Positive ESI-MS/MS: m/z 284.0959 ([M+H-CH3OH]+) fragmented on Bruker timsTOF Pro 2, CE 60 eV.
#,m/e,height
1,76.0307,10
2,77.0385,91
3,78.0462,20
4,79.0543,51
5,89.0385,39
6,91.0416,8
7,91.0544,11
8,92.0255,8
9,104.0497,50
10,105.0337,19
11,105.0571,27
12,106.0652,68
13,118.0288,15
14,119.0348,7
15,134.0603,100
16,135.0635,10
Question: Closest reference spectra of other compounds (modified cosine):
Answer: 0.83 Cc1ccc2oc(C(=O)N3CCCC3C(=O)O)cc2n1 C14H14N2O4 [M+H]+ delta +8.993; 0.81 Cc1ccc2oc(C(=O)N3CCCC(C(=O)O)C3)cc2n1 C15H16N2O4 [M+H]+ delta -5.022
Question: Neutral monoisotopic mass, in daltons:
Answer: 315.1140
Question: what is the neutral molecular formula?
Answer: C14H21NO5S
Question: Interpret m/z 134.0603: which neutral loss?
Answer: C5H10O3S
Question: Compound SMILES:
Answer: CCCCS(=O)(=O)NCc1ccc(OC)c(C(=O)OC)c1
